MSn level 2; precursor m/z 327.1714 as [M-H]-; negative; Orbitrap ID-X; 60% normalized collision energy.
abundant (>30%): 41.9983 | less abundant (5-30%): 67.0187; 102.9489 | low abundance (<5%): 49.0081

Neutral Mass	328.1787
Candidate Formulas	C19H24N2O3 (0.0 ppm), C9H22F2N8O3 (+1.2 ppm), C16H25FN2O4 (-3.5 ppm); 18 CHNOPSFCl formulas within 5 ppm
Formula	C19H24N2O3
Fragments	67.0187 C4H3O-, 49.0081 C4H-, 41.9983 CNO-
Diagnostic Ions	41.9983 = cyanate
Smiles	CC(C)(C)c1ccc(C(=O)NCCCNC(=O)c2ccco2)cc1
